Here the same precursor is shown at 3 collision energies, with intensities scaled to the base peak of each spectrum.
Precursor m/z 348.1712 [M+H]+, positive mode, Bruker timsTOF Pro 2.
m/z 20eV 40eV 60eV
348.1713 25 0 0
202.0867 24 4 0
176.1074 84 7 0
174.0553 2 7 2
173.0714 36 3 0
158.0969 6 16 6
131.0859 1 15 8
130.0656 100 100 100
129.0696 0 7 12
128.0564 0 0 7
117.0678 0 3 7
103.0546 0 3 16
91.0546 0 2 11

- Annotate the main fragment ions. 202.0867 C12H12NO2+; 176.1074 C11H14NO+; 173.0714 C10H9N2O+; 158.0969 C11H12N+; 131.0859 C10H11+; 130.0656 C9H8N+; 129.0696 C10H9+; 103.0546 C8H7+
- Identify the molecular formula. C21H21N3O2
- Molecular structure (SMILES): O=C(NCc1cccc2cc[nH]c12)N1CCC2(C1)OCc1ccccc12
